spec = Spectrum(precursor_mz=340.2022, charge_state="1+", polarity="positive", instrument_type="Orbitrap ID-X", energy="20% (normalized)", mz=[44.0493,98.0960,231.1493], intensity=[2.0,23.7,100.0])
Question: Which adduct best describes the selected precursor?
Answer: [M+H]+
Question: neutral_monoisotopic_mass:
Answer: 339.1947
Question: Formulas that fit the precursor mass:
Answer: C12H27ClFN7O (-0.1 ppm), C11H27FN7O2P (+0.4 ppm), C20H25N3O2 (+0.7 ppm), C10H23F2N9O2 (+1.9 ppm), C12H29N5O4S (+2.6 ppm); 15 CHNOPSFCl formulas within 5 ppm
Question: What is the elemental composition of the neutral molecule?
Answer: C20H25N3O2
Question: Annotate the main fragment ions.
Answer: 231.1493 C14H19N2O+, 98.0960 C6H12N+
Question: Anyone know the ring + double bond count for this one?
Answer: 10
Question: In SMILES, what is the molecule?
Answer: N(Cc1ccccc1)C(=O)N1CCCC(COc2cccc(C)n2)C1
